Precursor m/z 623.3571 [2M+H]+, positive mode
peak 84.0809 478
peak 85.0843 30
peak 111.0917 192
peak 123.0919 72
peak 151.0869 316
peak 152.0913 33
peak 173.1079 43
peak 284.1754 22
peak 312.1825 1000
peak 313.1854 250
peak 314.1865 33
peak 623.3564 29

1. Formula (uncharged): C17H21N5O
2. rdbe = 10
3. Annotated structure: CC1Cc2ccccc2N1C(=O)c1cn(CC2CCCN2)nn1
4. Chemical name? 2-methyl-1-{1-[(pyrrolidin-2-yl)methyl]-1H-1,2,3-triazole-4-carbonyl}-2,3-dihydro-1H-indole
5. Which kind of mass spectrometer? Bruker timsTOF Pro 2
6. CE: stepped 20/40/60 eV
7. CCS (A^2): 242.8
